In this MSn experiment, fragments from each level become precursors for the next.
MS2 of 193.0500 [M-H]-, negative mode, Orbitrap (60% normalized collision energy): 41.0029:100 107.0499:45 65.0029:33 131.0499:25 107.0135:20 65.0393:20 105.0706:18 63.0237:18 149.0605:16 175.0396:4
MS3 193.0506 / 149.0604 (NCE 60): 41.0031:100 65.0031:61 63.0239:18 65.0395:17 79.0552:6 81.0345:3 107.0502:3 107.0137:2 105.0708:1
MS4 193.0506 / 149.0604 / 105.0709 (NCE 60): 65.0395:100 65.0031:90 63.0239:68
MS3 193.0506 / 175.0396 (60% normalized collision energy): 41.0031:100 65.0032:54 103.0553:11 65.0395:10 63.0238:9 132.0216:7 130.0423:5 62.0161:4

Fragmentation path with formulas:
C10H9O4-, minus CO2 gives C9H9O2-, minus CO2 gives C8H9-
C10H9O4-, minus H2O gives C10H7O3-
formula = C10H10O4
np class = Shikimates and Phenylpropanoids > Coumarins
smiles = CC1Cc2cc(O)cc(O)c2C(=O)O1
name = 6-Hydroxymellein
